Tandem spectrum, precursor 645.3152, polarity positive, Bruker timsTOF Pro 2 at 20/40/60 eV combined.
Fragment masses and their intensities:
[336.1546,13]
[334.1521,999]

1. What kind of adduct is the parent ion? [2M+Na]+
2. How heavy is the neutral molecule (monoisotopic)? 311.1634
3. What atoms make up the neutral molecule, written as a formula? C18H21N3O2
4. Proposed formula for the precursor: C36H42N6NaO4+
